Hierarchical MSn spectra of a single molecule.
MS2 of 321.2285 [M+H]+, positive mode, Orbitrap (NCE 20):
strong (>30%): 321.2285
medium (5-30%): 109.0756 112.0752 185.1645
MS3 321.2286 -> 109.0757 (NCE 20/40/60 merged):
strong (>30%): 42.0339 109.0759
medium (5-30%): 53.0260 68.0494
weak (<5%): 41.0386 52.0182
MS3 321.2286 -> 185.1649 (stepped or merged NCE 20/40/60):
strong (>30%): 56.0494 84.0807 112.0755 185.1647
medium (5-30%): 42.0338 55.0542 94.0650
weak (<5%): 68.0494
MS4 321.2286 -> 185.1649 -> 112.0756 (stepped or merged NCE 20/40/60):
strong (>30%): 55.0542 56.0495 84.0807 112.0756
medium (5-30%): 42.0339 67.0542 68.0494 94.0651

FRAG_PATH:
C17H29N4O2+ -(C11H20N2O2)-> C6H9N2+
C17H29N4O2+ -(C7H8N2O)-> C10H21N2O+ -(C4H11N)-> C6H10NO+
Question: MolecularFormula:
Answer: C17H28N4O2
Question: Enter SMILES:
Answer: Cc1n[nH]c(C)c1CC(=O)N1CCC(C(=O)NCC(C)C)CC1
